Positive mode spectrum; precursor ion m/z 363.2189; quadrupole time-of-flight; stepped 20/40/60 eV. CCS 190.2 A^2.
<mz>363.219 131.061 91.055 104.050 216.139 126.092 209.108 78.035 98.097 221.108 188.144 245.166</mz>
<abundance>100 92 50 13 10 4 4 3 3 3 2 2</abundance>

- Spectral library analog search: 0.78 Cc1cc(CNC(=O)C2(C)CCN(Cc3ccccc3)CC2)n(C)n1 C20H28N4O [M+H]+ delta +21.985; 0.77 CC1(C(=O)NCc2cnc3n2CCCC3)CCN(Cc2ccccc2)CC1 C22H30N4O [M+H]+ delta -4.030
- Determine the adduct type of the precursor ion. [M+H]+
- Monoisotopic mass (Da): 362.2107
- Based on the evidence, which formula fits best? C22H26N4O
- Resolved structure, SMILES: CC1(C(=O)NCc2cnn3ccccc23)CCN(Cc2ccccc2)CC1
